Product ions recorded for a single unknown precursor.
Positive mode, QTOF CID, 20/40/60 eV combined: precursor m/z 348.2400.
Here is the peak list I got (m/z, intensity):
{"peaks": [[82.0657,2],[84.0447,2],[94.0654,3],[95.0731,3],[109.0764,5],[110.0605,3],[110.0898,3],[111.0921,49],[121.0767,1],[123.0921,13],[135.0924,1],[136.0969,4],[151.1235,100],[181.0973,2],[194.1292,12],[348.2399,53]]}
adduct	[M+H]+
formula	C18H29N5O2
smiles	CCc1noc(CC)c1CNC(=O)NC(CC)c1c(C)nn(C)c1C
